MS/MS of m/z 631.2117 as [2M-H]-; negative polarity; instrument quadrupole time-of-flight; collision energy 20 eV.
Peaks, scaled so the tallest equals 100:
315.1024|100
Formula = C13H20N2O5S
Rdbe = 5
